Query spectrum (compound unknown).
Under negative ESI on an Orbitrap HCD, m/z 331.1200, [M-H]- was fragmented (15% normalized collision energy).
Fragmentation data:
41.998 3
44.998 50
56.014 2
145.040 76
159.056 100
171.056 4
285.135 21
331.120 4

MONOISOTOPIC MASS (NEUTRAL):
332.1273
State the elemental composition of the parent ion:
C19H15N4O2-
Give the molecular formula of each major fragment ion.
171.056 C10H7N2O-, 159.056 C9H7N2O-, 145.040 C8H5N2O-
Formula:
C19H16N4O2
Anyone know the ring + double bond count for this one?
14
Write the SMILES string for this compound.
CC(Cc1nc(-c2ccccc2)no1)NC(=O)c1cccc(C#N)c1
